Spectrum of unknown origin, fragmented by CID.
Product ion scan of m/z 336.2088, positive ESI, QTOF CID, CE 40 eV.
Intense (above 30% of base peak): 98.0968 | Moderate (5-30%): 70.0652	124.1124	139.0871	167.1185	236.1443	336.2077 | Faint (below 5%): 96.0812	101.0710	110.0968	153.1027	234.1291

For [M+H]+ the neutral molecule weighs 336.2088 - 1.0073 = 335.2015.
Of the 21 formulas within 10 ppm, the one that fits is C18H26FN3O2 (+1.8 ppm, RDBE 7).
Candidate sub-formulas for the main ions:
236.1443 C14H19FNO+, loss of C4H8N2O
234.1291 C14H17FNO+, loss of C4H10N2O
139.0871 C7H11N2O+, loss of C11H16FNO
124.1124 C8H14N+, loss of C10H13FN2O2
98.0968 C6H12N+, loss of C12H15FN2O2
96.0812 C6H10N+, loss of C12H17FN2O2
70.0652 C4H8N+, loss of C14H19FN2O2
The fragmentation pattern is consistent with CN1CCN(C2CCN(CCCOc3ccc(F)cc3)CC2)C1=O, formula C18H26FN3O2.
